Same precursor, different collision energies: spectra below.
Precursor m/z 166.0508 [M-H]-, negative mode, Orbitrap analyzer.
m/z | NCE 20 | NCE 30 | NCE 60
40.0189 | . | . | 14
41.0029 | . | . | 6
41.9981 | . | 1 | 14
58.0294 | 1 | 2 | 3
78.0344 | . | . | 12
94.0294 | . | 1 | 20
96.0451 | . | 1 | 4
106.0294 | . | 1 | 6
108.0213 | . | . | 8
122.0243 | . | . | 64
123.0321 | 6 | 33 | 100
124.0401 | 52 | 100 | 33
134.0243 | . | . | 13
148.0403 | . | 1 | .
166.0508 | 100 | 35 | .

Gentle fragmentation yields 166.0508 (C8H8NO3-) as the main ion, while stronger fragmentation makes 123.0321 (C6H5NO2-) the main ion.
FRAGMENTS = 134.0243 C7H4NO2-, 124.0401 C6H6NO2-, 123.0321 C6H5NO2-, 122.0243 C6H4NO2-, 94.0294 C5H4NO-, 78.0344 C5H4N-, 41.9981 CNO-, 40.0189 C2H2N-
FORMULA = C8H9NO3
SMILES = CC(=O)Nc1ccc(O)c(O)c1
NAME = 3-Hydroxyacetaminophen
